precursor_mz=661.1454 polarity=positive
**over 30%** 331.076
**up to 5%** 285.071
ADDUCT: [2M+H]+
FORMULA: C13H15FN2O5S
INSTRUMENT: Bruker timsTOF Pro 2
COLLISION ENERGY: 20 eV
CCS: 233.3
